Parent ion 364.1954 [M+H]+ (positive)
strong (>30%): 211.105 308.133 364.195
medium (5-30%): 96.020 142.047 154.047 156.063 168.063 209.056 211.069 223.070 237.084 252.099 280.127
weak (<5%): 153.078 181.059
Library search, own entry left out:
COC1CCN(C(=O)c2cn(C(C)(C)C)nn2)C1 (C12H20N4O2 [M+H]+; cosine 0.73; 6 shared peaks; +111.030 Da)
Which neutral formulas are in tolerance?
C20H27ClFN3 (+1.0 ppm), C18H23F2N5O (+2.9 ppm), C12H26ClN9O2 (-4.6 ppm), C21H22FN5 (+6.1 ppm), C15H27F2N5OS (-6.4 ppm); 37 CHNOPSFCl formulas within 10 ppm
Which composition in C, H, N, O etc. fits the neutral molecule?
C18H23F2N5O
Which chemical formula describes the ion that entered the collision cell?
C18H24F2N5O+
Fragment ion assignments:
308.133 C14H16F2N5O+, 237.084 C12H11F2N2O+, 211.105 C11H13F2N2+, 211.069 C10H9F2N2O+, 156.063 C8H8F2N+
Neutral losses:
C4H8 (butene) to 308.133
SMILES:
CC(C)(C)n1cc(C(=O)N2CCCN(c3ccc(F)c(F)c3)CC2)nn1
Which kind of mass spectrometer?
Bruker timsTOF Pro 2
Collision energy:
20/40/60 eV combined
CCS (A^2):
185.0
